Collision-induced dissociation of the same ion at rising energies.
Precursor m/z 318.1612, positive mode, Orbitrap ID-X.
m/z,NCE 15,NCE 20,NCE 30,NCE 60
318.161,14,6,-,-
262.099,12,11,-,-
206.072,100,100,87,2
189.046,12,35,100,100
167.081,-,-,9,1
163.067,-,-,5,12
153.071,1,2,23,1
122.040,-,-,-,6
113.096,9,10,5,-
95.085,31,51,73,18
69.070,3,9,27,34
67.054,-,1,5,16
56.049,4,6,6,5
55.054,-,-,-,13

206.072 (C10H9FN3O+) dominates at low energy and 189.046 (C10H6FN2O+) at high energy.
{"adduct": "[M+H]+", "fragments": "262.099 C13H13FN3O2+; 206.072 C10H9FN3O+; 189.046 C10H6FN2O+; 163.067 C9H8FN2+; 95.085 C7H11+; 69.070 C5H9+; 67.054 C5H7+; 55.054 C4H7+", "formula": "C17H20FN3O2", "smiles": "CC1(C)CC(NC(=O)c2cnn(-c3ccccc3F)c2)CCO1"}
